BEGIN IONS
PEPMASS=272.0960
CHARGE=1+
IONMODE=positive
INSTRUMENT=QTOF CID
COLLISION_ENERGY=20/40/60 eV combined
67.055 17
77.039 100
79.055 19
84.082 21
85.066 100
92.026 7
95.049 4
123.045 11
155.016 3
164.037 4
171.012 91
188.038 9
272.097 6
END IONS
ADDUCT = [M+H]+
NEUTRAL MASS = 271.0878
PRECURSOR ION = C12H18NO4S+
FRAGMENTS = 171.012 C7H7O3S+; 85.066 C5H9O+; 84.082 C5H10N+; 79.055 C6H7+; 77.039 C6H5+
DIAGNOSTIC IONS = 77.039 = phenyl
FORMULA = C12H17NO4S
GROUPS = methoxy, sulfonamide, benzene ring
SMILES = c1(OC)ccccc1S(=O)(=O)NC1CCCOC1
